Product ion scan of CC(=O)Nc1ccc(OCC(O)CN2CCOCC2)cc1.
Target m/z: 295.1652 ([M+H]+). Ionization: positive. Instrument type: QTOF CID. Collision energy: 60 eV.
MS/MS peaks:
strong (>30%): 100.076 [C5H10NO+]
medium (5-30%): 77.039 [C6H5+] 86.060 [C4H8NO+] 92.049 [C6H6N+] 94.065 [C6H8N+] 108.045 [C6H6NO+] 120.081 [C8H10N+] 128.108 [C7H14NO+]
